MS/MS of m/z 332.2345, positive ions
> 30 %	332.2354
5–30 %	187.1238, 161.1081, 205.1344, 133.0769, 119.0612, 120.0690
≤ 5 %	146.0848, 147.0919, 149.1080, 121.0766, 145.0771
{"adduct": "[M+H]+", "candidate_formulas": "C19H29N3O2 (+3.8 ppm), C16H33N3O2S (-6.4 ppm), C16H30F5N (-7.9 ppm); 13 CHNOPSFCl formulas within 10 ppm", "formula": "C19H29N3O2", "fragments": "205.1344 C12H17N2O+, 187.1238 C12H15N2+, 161.1081 C10H13N2+", "groups": "amide; alcohol; aniline nitrogen; benzene ring; piperidine", "smiles": "CC1CCCCN1C(=O)CNc1ccccc1N1CCC(O)CC1", "instrument": "Bruker timsTOF Pro 2", "collision_energy": "20/40/60 eV combined", "ccs": "180.5"}
